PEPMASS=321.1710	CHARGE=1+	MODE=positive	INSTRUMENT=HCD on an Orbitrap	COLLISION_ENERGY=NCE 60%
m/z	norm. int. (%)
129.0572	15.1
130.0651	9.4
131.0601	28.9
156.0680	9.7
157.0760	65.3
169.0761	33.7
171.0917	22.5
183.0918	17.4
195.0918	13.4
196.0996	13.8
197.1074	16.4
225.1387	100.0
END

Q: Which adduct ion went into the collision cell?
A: [M+H]+
Q: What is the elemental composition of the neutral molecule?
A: C19H20N4O
Q: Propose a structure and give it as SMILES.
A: c12ccccc1nccc2N1CCC(COc2cnccn2)CC1
